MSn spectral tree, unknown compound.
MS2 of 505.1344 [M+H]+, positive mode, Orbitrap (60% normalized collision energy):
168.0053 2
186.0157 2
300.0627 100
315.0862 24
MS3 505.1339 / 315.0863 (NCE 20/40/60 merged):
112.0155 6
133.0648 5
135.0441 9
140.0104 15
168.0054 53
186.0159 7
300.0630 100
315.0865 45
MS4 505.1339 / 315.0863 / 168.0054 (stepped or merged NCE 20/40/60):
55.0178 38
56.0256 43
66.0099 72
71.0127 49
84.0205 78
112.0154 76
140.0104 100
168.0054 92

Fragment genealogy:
C24H25O12+, minus C7H10O6 gives C17H15O6+
What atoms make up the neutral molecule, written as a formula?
C24H24O12
Is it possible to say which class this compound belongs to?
Phenylpropanoids and polyketides > Flavonoids
Identify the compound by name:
Comanthosid A
Tentative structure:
COC(=O)C1OC(Oc2cc3oc(-c4ccc(OC)cc4)cc(=O)c3c(O)c2OC)C(O)C(O)C1O
